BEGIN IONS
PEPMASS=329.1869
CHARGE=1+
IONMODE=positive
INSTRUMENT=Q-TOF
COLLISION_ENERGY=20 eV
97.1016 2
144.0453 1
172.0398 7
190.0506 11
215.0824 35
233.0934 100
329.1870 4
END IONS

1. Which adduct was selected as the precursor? [M+H]+
2. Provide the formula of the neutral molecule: C19H24N2O3
3. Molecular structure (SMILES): CC1CCCCC1OCCNC(=O)c1cc2ccccc2c(=O)[nH]1
